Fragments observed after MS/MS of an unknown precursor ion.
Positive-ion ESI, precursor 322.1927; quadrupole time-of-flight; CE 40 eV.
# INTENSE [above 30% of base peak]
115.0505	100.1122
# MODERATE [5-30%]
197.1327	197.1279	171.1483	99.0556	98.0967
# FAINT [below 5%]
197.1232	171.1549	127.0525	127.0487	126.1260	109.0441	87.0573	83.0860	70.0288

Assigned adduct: [M+H]+. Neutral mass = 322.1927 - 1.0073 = 321.1854 Da.
Of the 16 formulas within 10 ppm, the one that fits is C17H24FN3O2 (+0.5 ppm, RDBE 7).
Consistent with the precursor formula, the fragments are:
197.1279 C10H17N2O2+, loss of C7H8FN
171.1483 C9H19N2O+, loss of C8H6FNO
115.0505 C4H7N2O2+, loss of C13H18FN
100.1122 C6H14N+, loss of C11H11FN2O2
99.0556 C4H7N2O+, loss of C13H18FNO
98.0967 C6H12N+, loss of C11H13FN2O2
83.0860 C6H11+, loss of C11H14FN3O2
Spectrum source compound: CC(NC(=O)NCc1cccc(F)c1)C(=O)N1CCCCC1C, C17H24FN3O2.
